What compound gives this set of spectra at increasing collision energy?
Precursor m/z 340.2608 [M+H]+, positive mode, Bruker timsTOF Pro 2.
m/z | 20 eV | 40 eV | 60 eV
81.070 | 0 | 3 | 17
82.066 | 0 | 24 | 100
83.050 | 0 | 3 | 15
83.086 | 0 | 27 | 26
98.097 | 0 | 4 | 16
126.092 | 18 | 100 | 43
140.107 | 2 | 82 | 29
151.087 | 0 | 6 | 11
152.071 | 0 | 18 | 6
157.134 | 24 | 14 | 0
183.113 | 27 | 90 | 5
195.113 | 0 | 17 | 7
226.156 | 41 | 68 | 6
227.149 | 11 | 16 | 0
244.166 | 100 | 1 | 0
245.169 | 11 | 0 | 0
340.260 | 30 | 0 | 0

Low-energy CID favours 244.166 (C11H22N3O3+), whereas high-energy CID favours 82.066 (C5H8N+).
Write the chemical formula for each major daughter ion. 244.166 C11H22N3O3+, 226.156 C11H20N3O2+, 195.113 C10H15N2O2+, 183.113 C9H15N2O2+, 157.134 C8H17N2O+, 152.071 C8H10NO2+, 151.087 C8H11N2O+, 140.107 C8H14NO+
Molecular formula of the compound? C18H33N3O3
Write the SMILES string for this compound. CNC(=O)CC1CCN(C(=O)NCCOC2CCCCC2C)CC1
